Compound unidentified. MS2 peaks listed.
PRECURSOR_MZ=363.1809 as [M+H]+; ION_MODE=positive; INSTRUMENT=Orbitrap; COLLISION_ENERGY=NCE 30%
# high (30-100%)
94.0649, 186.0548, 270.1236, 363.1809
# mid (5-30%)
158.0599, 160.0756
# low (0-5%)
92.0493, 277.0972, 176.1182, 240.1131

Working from [M+H]+: M = 363.1809 - 1.0073 = 362.1736 Da.
How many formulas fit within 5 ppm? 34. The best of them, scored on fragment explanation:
C16H23ClN8 +0.6 ppm, 100%
C21H22N4O2 -1.8 ppm, 100%
C18H23FN4O3 -5.0 ppm, 100%
Coverage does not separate C21H22N4O2 from C16H23ClN8; the formula is C21H22N4O2 (-1.8 ppm, RDBE 13).
Breaking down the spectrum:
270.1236 C15H16N3O2+, loss of C6H7N
186.0548 C11H8NO2+, loss of C10H15N3
160.0756 C10H10NO+, loss of C11H13N3O
158.0599 C10H8NO+, loss of C11H15N3O
94.0649 C6H8N+, loss of C15H15N3O2
92.0493 C6H6N+, loss of C15H17N3O2
Suggested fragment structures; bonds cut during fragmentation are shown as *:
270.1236 *N1CCN(C(=O)c2ccnc3ccc(OC)cc23)CC1
186.0548 *C(=O)c1ccnc2ccc(OC)cc12
160.0756 *c1ccnc2ccc(OC)cc12
158.0599 *c1ccnc2ccc(OC)cc12
This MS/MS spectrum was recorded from COc1ccc2nccc(C(=O)N3CCN(Cc4cccnc4)CC3)c2c1, which has the formula C21H22N4O2.
